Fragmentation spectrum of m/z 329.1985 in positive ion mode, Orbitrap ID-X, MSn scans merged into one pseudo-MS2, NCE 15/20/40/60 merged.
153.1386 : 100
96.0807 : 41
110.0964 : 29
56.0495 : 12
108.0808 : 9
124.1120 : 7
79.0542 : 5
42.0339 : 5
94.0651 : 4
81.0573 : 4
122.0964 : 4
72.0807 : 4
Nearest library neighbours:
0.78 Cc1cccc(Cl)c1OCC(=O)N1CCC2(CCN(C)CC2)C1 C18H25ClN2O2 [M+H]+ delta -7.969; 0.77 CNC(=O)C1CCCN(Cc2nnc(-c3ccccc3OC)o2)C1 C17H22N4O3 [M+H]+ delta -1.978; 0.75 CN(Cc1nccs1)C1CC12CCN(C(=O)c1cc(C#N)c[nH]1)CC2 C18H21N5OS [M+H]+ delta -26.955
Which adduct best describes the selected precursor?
[M+H]+
MONOISOTOPIC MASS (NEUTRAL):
328.1899
Which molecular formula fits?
C18H24N4O2
Assign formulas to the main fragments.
153.1386 C9H17N2+; 110.0964 C7H12N+; 96.0807 C6H10N+
Which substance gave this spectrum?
2-{1-[3-(4-methoxyphenyl)-1,2,4-oxadiazol-5-yl]ethyl}-2,7-diazaspiro[4.4]nonane
Structure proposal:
COc1ccc(-c2noc(C(C)N3CCC4(CCNC4)C3)n2)cc1
